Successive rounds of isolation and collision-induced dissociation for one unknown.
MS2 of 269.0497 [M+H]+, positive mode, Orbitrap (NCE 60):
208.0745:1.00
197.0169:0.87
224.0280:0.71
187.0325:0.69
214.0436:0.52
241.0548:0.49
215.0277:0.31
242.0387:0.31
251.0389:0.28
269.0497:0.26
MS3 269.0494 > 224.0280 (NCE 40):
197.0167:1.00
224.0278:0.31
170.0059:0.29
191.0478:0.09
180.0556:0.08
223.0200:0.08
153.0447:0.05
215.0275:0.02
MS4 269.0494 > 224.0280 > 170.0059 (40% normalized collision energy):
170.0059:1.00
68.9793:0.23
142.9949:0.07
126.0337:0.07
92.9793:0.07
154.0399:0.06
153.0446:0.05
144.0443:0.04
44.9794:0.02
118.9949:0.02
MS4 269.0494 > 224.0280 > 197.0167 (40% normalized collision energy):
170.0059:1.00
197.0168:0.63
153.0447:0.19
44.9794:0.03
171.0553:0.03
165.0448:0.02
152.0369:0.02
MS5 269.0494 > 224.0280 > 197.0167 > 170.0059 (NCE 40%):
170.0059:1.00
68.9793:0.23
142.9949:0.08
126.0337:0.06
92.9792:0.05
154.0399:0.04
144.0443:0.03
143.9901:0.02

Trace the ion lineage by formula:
C13H9N4OS+ -(CH3NO)-> C12H6N3S+ -(C2H2N2)-> C10H4NS+
C13H9N4OS+ -(CH3NO)-> C12H6N3S+ -(CHN)-> C11H5N2S+ -(CHN)-> C10H4NS+
- Composition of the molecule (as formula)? C13H8N4OS
- What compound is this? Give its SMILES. O=C1Nc2ccc3ncsc3c2C1=Cc1cnc[nH]1
